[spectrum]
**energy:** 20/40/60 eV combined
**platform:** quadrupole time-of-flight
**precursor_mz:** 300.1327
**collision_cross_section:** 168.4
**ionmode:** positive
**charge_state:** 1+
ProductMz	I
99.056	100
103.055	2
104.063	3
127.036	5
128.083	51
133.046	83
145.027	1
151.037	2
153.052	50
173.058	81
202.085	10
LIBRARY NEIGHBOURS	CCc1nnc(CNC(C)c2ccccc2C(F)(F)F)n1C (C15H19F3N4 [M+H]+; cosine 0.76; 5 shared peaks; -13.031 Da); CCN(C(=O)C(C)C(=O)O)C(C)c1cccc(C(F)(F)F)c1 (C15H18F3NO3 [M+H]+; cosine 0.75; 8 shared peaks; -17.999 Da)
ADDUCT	[M+H]+
FORMULA	C14H16F3N3O
FRAGMENTS	173.058 C9H8F3+; 128.083 C5H10N3O+; 99.056 C4H7N2O+
SMILES	CCc1nnc(CNC(C)c2ccc(C(F)(F)F)cc2)o1
NAME	[(5-ethyl-1,3,4-oxadiazol-2-yl)methyl][(1R)-1-[4-(trifluoromethyl)phenyl]ethyl]amine
